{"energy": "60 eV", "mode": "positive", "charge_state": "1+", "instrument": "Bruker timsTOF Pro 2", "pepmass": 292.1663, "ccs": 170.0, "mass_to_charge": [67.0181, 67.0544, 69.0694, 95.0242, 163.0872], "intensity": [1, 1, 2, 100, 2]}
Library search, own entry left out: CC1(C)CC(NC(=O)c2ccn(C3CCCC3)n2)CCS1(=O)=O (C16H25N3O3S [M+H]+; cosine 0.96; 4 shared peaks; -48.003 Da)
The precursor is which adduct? [M+H]+
Exact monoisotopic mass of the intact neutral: 291.1583
Possible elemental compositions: C15H21N3O3 (+2.5 ppm), C10H22ClN7O (+5.5 ppm), C8H18FN9O2 (+7.8 ppm); 15 CHNOPSFCl formulas within 10 ppm
What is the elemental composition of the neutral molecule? C15H21N3O3
Annotated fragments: 95.0242 C4H3N2O+
Record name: 2-[(1-cyclopentyl-1H-pyrazol-3-yl)formamido]-2-cyclopropylpropanoic acid
Structure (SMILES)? CC(NC(=O)c1ccn(C2CCCC2)n1)(C(=O)O)C1CC1
